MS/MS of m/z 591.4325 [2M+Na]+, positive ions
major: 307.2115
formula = C14H28N4O2
rdbe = 3
instrument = Bruker timsTOF Pro 2
collision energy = 40 eV
ccs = 236.7
